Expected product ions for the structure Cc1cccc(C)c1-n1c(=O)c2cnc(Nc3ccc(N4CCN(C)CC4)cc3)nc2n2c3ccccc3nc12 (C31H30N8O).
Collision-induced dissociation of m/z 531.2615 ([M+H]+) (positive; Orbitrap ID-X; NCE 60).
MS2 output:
58.0650 100
70.0649 38
72.0806 14
105.0697 26
119.0729 13
134.0837 13
446.1747 12
474.2054 24
